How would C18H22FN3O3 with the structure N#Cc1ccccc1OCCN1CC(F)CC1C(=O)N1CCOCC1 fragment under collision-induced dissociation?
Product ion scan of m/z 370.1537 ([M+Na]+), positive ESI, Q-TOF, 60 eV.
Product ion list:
94.0654:100[C6H8N+] 213.1035:37[C10H14FN2O2+] 80.0501:21 78.0343:14[C5H4N+] 67.0545:11[C5H7+] 130.0659:9[C6H9FNO+] 93.0572:9[C6H7N+] 146.0612:6[C6H9FNO2+] 118.0656:5[C8H8N+] 114.0720:5[C6H9FN+] 122.0598:5[C7H8NO+] 65.0406:5 92.0478:4[C4H7NNa+] 91.0496:4 120.0460:4 119.0620:3 121.0639:3[C8H9O+] 91.0562:3
